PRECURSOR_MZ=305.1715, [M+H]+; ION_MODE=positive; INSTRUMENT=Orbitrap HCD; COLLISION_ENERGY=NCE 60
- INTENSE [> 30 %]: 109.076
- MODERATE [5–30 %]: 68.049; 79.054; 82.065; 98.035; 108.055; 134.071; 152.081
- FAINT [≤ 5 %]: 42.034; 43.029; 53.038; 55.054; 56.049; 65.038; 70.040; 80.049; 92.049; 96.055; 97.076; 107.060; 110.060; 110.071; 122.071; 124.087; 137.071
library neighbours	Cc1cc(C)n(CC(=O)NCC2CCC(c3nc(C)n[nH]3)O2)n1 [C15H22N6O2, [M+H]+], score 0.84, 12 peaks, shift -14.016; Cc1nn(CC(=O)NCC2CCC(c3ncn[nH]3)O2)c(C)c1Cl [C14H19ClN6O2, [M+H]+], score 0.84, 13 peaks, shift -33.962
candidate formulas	C14H20N6O2 (-1.8 ppm), C16H23F3O2 (-2.6 ppm), C16H29ClOS (+4.8 ppm), C9H23F3N6S (-4.9 ppm); 11 CHNOPSFCl formulas within 5 ppm
formula	C14H20N6O2
precursor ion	C14H21N6O2+
fragments	134.071 C7H8N3+; 109.076 C6H9N2+; 108.055 C5H6N3+; 98.035 C3H4N3O+; 68.049 C4H6N+
groups	amide, pyrazole
smiles	Cc1cc(C)n(CC(=O)NCC2CCC(c3ncn[nH]3)O2)n1
